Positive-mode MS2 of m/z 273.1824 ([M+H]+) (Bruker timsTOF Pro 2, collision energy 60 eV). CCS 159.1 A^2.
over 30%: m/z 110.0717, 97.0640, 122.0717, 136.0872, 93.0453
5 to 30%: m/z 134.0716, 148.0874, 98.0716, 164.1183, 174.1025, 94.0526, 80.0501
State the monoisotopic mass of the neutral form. 272.1749
Key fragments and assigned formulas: 122.0717 C6H8N3+; 110.0717 C5H8N3+; 97.0640 C4H7N3+
What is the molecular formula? C14H20N6
List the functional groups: aniline nitrogen, piperidine, pyrimidine
Identify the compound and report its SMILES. Cc1ccnc(N2CCC(Cc3nncn3C)CC2)n1
What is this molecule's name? 4-methyl-2-{4-[(4-methyl-4H-1,2,4-triazol-3-yl)methyl]piperidin-1-yl}pyrimidine
